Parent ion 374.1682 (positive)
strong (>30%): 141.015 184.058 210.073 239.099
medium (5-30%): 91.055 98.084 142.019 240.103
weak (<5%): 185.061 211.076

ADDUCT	[M+H]+
FORMULA	C20H21F2N3O2
FRAGMENTS	239.099 C12H13F2N2O+, 210.073 C11H10F2NO+, 184.058 C9H8F2NO+, 141.015 C7H3F2O+, 98.084 C5H10N2+
NAME	N-benzyl-2-[4-(2,6-difluorobenzoyl)piperazin-1-yl]acetamide
SMILES	O=C(CN1CCN(C(=O)c2c(F)cccc2F)CC1)NCc1ccccc1
INSTRUMENT	Bruker timsTOF Pro 2
COLLISION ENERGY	40 eV
CCS	197.2
